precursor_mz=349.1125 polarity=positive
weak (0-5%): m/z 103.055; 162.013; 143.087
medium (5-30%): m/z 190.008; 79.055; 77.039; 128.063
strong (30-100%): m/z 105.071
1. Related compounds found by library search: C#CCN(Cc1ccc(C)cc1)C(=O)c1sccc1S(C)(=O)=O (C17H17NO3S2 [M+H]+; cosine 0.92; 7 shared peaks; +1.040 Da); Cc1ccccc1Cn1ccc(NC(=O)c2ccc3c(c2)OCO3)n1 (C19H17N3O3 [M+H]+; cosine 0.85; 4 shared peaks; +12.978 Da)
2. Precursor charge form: [M+H]+
3. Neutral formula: C19H16N4OS
4. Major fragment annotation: 190.008 C8H4N3OS+; 105.071 C8H9+; 79.055 C6H7+
5. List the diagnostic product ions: 77.039 = phenyl
6. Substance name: N-[(4-methylphenyl)methyl]-N-(prop-2-yn-1-yl)-2-(pyrazin-2-yl)-1,3-thiazole-4-carboxamide
7. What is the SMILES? C#CCN(Cc1ccc(C)cc1)C(=O)c1csc(-c2cnccn2)n1
8. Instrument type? Bruker timsTOF Pro 2
9. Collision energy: 40 eV
10. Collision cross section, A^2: 187.4
